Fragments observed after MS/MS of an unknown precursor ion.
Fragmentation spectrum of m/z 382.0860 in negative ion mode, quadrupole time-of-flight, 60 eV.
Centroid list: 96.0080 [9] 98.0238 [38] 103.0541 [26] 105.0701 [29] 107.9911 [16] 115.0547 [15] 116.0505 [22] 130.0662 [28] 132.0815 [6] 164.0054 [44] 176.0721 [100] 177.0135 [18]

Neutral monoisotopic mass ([M-H]-): 382.0860 + 1.0073 = 383.0933 Da
Neutral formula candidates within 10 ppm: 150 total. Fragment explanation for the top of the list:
C14H24Cl2N3O3P +0.1 ppm, 100%
C14H18ClN7O2S +0.4 ppm, 100%
C19H17N3O4S -1.8 ppm, 100%
C13H16F3N3O7 -2.0 ppm, 100%
C10H16F3N9S2 +2.8 ppm, 100%
The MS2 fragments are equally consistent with C19H17N3O4S and with C13H16F3N3O7; C19H17N3O4S is the formula (-1.8 ppm, RDBE 13).
Going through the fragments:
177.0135 C8H5N2OS-, loss of C11H11NO3
176.0721 C10H10NO2-, loss of C9H6N2O2S
164.0054 C7H4N2OS-, loss of C12H12NO3
130.0662 C9H8N-, loss of C10H8N2O4S
116.0505 C8H6N-, loss of C11H10N2O4S
115.0547 C9H7-, loss of C10H9N3O4S
105.0701 C8H9-, loss of C11H7N3O4S
103.0541 C8H7-, loss of C11H9N3O4S
98.0238 C4H4NO2-, loss of C15H12N2O2S
Which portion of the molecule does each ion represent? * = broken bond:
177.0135 *CCc1nc(-c2ccsc2)no1
176.0721 *N1Cc2ccccc2CC1C(=O)O
164.0054 *Cc1nc(-c2ccsc2)no1
130.0662 *C1Cc2ccccc2CN1*
Name: 2-{3-[3-(thiophen-3-yl)-1,2,4-oxadiazol-5-yl]propanoyl}-1,2,3,4-tetrahydroisoquinoline-3-carboxylic acid; Formula: C19H17N3O4S; SMILES: O=C(O)C1Cc2ccccc2CN1C(=O)CCc1nc(-c2ccsc2)no1
The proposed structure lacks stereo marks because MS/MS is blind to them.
